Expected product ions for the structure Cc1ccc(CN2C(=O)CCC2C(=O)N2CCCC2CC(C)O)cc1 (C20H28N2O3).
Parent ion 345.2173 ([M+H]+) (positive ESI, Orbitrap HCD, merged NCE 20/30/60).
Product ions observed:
major: 105.070 [C8H9+]. moderate: 79.054 [C6H7+], 188.107 [C12H14NO+], 223.145 [C12H19N2O2+], 241.155 [C12H21N2O3+]. minor: 70.065 [C4H8N+], 95.049 [C6H7O+], 103.054 [C8H7+], 130.123 [C7H16NO+], 253.155 [C13H21N2O3+], 327.207 [C20H27N2O2+], 345.217 [C20H29N2O3+].
